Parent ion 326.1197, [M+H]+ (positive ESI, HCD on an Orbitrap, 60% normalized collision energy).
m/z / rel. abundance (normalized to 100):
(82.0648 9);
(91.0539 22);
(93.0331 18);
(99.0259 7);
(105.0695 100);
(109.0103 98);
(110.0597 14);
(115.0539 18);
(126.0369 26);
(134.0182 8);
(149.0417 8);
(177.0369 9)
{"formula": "C19H19NO2S", "name": "N-[2-(furan-2-yl)-2-(thiophen-2-yl)ethyl]-3-phenylpropanamide", "smiles": "c1ccoc1C(CNC(=O)CCc1ccccc1)c1cccs1"}
